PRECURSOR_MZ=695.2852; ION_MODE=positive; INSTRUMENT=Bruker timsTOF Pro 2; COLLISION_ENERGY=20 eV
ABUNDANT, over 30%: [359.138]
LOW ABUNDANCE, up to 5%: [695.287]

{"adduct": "[2M+Na]+", "formula": "C20H20N2O3", "rdbe": "12"}
